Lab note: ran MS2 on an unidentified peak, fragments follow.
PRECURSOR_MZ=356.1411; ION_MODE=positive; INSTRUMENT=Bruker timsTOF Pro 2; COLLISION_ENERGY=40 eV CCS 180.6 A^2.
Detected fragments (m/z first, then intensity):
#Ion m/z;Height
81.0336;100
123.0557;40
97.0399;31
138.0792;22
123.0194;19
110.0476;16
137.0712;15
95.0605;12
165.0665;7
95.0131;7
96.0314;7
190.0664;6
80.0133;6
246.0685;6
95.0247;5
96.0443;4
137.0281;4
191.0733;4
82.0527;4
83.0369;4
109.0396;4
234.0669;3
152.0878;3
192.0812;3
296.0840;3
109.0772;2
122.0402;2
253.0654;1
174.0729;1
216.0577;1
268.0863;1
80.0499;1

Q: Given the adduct [M+H]+, what is the neutral mass? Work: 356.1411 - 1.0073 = 355.1338 Da.
Accurate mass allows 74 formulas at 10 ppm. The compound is C19H18FN3O3 (+1.7 ppm, 12 rings plus double bonds).
Subformula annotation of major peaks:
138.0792 C7H10N2O+, loss of C12H9FNO2
137.0712 C7H9N2O+, loss of C12H10FNO2
123.0557 C6H7N2O+, loss of C13H12FNO2
123.0194 C5H3N2O2+, loss of C14H16FNO
110.0476 C5H6N2O+, loss of C14H13FNO2
97.0399 C4H5N2O+, loss of C15H14FNO2
96.0314 C4H4N2O+, loss of C15H15FNO2
95.0605 C5H7N2+, loss of C14H12FNO3
81.0336 C5H5O+, loss of C14H14FN3O2
What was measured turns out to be CCCn1nc(C(=O)N(Cc2ccco2)c2ccccc2F)ccc1=O, i.e. C19H18FN3O3.
